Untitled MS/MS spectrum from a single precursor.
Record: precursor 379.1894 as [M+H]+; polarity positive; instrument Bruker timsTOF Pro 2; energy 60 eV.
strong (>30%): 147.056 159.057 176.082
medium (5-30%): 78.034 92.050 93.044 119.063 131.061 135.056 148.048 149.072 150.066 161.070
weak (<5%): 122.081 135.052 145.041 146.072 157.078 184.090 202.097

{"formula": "C20H22N6O2", "smiles": "O=C(N)c1cccnc1N1CCN(Cc2nc3ccccc3c(=O)n2C)CC1"}
